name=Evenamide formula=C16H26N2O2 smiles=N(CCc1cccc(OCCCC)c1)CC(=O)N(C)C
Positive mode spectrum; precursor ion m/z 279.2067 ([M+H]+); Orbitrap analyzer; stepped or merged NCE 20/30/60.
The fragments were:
strong (>30%): 121.0648 [C8H9O+] 206.1543 [C13H20NO+] 279.2072 [C16H27N2O2+]
medium (5-30%): 46.0652 [C2H8N+] 57.0698 [C4H9+] 91.0541 [C7H7+] 93.0697 [C7H9+] 103.0541 [C8H7+] 105.0698 [C8H9+] 115.0867 [C5H11N2O+] 133.0649 [C9H9O+] 177.1277 [C12H17O+]
